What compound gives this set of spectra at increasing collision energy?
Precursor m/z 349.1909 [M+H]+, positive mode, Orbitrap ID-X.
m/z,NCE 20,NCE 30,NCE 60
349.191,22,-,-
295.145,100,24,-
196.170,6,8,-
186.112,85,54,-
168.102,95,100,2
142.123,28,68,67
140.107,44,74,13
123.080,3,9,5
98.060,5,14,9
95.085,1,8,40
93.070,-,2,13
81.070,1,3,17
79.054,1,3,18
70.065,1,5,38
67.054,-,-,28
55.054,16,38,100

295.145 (C15H20FN2O3+) is most intense at low collision energy but is overtaken by 55.054 (C4H7+) at high collision energy.
- Note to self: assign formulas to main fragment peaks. 295.145 C15H20FN2O3+, 168.102 C9H14NO2+, 142.123 C8H16NO+, 140.107 C8H14NO+, 98.060 C5H8NO+, 95.085 C7H11+, 93.070 C7H9+, 81.070 C6H9+
- MolecularFormula: C19H25FN2O3
- Which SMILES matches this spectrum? O=C(Nc1cc(F)ccc1OCC1CC1)N1CCC(C2CCOC2)C1
